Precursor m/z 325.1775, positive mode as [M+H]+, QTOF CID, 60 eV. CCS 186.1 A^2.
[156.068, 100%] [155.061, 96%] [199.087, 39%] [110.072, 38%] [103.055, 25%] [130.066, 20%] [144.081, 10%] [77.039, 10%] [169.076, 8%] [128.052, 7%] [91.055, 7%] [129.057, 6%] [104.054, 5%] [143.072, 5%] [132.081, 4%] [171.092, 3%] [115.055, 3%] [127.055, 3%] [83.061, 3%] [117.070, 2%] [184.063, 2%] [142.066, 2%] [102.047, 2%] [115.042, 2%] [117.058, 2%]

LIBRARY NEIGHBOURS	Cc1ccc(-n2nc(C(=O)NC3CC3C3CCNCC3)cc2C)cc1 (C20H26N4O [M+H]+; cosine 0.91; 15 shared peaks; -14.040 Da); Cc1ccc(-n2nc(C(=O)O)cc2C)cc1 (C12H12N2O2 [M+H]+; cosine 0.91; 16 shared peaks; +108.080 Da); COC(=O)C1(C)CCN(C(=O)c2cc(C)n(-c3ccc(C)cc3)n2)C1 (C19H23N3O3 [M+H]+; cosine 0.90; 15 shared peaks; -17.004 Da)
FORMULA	C17H20N6O
FRAGMENTS	199.087 C12H11N2O+, 156.068 C10H8N2+, 155.061 C10H7N2+
DIAGNOSTIC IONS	77.039 = phenyl
SMILES	Cc1ccc(-n2nc(C(=O)NC(C)c3ncn(C)n3)cc2C)cc1
